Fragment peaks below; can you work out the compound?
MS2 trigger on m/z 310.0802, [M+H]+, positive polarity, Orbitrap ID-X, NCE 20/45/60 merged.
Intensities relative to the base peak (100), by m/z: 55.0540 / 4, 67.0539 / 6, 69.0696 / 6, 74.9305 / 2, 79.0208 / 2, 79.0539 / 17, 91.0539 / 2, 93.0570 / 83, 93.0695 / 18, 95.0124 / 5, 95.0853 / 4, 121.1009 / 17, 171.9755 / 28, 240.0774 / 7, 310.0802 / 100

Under [M+H]+, neutral M equals 310.0802 - 1.0073 = 309.0729 Da.
The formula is C15H20BrNO (+0.3 ppm, RDBE 6).
Breaking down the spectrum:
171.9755 C6H7BrN+, loss of C9H14O
121.1009 C9H13+, loss of C6H8BrNO
93.0695 C7H9+, loss of C8H12BrNO
93.0570 C6H7N+, loss of C9H14BrO
79.0539 C6H7+, loss of C9H14BrNO
Substructure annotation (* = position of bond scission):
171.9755 *Nc1cccc(Br)c1
93.0570 *Nc1cccc(*)c1
79.0539 *c1cccc(*)c1
Taken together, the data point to O=C(CCC1CCCCC1)Nc1cccc(Br)c1 (C15H20BrNO).
